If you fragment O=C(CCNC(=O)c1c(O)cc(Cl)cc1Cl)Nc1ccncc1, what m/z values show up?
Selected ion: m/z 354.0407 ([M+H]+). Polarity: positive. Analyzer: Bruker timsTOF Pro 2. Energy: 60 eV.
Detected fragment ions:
# Dominant, 30-100%
95.061 188.951
# Intermediate, 5-30%
78.034 132.961
# Minor, 0-5%
96.045 107.060 120.045
